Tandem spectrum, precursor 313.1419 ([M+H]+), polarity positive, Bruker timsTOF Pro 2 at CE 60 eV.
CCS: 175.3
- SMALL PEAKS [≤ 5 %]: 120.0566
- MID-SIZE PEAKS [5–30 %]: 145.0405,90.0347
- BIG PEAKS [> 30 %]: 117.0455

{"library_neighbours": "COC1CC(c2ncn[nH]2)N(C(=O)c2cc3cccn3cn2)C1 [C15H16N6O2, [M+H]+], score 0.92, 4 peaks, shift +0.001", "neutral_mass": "312.1335", "formula": "C15H16N6O2", "smiles": "COC1CC(c2ncn[nH]2)N(C(=O)c2cc3cnccc3[nH]2)C1"}
